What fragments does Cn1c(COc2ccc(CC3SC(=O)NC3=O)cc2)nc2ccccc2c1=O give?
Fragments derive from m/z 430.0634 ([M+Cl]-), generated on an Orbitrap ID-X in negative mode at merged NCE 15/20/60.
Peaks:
LESS ABUNDANT (5-30%) | 72.975, 288.043
ABUNDANT (>30%) | 151.022, 384.071, 394.085
